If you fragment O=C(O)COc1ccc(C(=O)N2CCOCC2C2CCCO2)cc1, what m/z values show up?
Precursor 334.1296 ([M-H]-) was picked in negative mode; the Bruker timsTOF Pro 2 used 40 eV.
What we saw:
{"ions": {"92.0274": 3,"93.0349": 4,"120.0217": 5,"121.0296": 2,"137.0243": 5,"162.0552": 2,"174.0558": 6,"276.1245": 100}}
